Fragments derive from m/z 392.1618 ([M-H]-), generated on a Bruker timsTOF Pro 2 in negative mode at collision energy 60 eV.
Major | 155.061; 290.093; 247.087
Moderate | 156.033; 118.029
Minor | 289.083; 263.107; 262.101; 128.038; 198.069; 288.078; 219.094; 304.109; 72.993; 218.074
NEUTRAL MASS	393.1689
FRAGMENTS	290.093 C17H12N3O2-, 247.087 C16H11N2O-, 155.061 C10H7N2-
FORMULA	C22H23N3O4
GROUPS	amide; methoxy; benzene ring; pyrazole
SMILES	COc1cccc(-c2cc(NC(=O)C3COCCO3)n(-c3ccc(C)cc3)n2)c1
NAME	N-[3-(3-methoxyphenyl)-1-(4-methylphenyl)-1H-pyrazol-5-yl]-1,4-dioxane-2-carboxamide
